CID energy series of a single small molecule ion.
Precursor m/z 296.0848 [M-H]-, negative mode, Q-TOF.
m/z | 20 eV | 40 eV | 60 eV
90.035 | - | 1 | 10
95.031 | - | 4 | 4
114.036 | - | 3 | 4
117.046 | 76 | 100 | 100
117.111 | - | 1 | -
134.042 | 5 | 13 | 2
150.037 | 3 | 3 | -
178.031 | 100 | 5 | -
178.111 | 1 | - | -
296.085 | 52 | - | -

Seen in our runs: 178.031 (C9H5FNO2-) tops the low-energy scan, 117.046 (C7H5N2-) tops the high-energy scan.
Q: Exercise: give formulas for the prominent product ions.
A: 178.031 C9H5FNO2-; 134.042 C8H5FN-; 117.046 C7H5N2-; 90.035 C6H4N-
Q: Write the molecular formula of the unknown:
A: C16H12FN3O2
Q: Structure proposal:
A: N#Cc1cccc(NC(=O)CNC(=O)c2ccc(F)cc2)c1
